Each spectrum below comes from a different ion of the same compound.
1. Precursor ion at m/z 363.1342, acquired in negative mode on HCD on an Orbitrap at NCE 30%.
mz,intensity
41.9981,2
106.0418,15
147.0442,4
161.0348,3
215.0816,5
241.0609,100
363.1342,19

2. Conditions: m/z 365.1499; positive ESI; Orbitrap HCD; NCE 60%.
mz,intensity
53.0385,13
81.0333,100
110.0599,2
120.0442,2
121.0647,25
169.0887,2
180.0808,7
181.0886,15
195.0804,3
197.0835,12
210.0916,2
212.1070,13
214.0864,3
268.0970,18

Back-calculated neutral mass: 364.1415 from 363.1342 as [M-H]-; 364.1426 from 365.1499 as [M+H]+.
1. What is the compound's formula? C21H20N2O4
2. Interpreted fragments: from the [M-H]- precursor, 241.0609 C13H9N2O3-, 215.0816 C12H11N2O2-, 161.0348 C8H5N2O2-, 147.0442 C9H7O2-, 106.0418 C7H6O-
3. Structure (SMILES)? COc1ccc(CC(=O)Nc2cccc(C(=O)NCc3ccco3)c2)cc1
